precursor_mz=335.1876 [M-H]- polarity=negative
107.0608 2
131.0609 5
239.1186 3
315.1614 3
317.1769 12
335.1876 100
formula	C20H24N4O
groups	ketone; aniline nitrogen; benzene ring; pyrazole
smiles	Cc1c(C2Nc3ccccc3NC3=C2C(=O)CC(C)(C)C3)cnn1C
instrument	Orbitrap ID-X
collision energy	NCE 20
